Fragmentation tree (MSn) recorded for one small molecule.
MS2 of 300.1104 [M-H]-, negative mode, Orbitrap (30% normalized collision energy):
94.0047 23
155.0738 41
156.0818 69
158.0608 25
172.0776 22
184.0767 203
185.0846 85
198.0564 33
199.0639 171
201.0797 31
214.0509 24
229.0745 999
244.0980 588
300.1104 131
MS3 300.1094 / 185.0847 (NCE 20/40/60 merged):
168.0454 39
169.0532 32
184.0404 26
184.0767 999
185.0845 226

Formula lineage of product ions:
C14H14N5O3-, minus C2H3N4O2 gives C12H11NO-
formula	C14H15N5O3
name	methyl 7-(3-methoxyphenyl)-5-methyl-4,7-dihydrotetrazolo[1,5-a]pyrimidine-6-carboxylate
smiles	COC(=O)C1=C(C)Nc2nnnn2C1c1cccc(OC)c1
